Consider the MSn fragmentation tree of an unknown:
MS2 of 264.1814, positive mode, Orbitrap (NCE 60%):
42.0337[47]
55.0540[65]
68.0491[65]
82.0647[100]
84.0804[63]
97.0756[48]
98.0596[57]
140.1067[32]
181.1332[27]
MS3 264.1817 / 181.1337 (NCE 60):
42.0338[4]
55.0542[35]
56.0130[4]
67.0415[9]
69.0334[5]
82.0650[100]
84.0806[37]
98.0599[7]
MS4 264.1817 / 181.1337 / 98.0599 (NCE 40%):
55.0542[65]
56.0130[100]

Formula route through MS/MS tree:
C13H22N5O+, minus C3H5N3 gives C10H17N2O+, minus C5H9N gives C5H8NO+
Adduct: [M+H]+
Formula: C13H21N5O
Smiles: Cn1cc(CN2CCC(C(=O)N3CCCC3)C2)nn1
